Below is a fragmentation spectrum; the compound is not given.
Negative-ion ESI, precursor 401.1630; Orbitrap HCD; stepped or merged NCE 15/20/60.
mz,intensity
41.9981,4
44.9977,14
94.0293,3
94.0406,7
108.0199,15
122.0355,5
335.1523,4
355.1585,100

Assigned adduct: [M+HCOO]-. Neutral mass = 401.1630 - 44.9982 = 356.1648 Da.
32 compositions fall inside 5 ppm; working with C16H22F2N4O3 (-3.4 ppm; RDBE 7).
Key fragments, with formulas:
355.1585 C16H21F2N4O3-, loss of formic acid from the adduct (CH2O2)
335.1523 C16H20FN4O3-, loss of CH3FO2
122.0355 C5H4N3O-, loss of C12H19F2NO4
108.0199 C4H2N3O-, loss of C13H21F2NO4
94.0406 C4H4N3-, loss of C13H19F2NO5
94.0293 C5H4NO-, loss of C12H19F2N3O4
41.9981 CNO-, loss of C16H23F2N3O4; cyanate
ID: O=C(Nc1ccn(CC(=O)N2CCOCC2)n1)C1CCC(F)(F)CC1  FORMULA: C16H22F2N4O3
